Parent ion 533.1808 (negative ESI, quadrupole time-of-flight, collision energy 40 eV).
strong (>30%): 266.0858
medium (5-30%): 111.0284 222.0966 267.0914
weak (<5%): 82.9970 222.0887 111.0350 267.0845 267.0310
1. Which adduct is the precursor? [2M-H]-
2. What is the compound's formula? C13H17NO3S
3. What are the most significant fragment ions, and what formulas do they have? 266.0858 C13H16NO3S-, 222.0966 C12H16NOS-, 111.0284 C6H7S-, 82.9970 C4H3S-
4. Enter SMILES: CCc1ccsc1C(=O)N1CCC(C(=O)O)CC1
